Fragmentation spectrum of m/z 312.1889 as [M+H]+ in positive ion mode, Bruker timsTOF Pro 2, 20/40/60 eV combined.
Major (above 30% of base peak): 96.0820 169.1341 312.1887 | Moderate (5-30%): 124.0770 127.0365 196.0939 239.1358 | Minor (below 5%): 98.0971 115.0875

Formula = C16H23F2N3O
Smiles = CN(C)C(=O)CN1CCC(NCc2cc(F)ccc2F)CC1
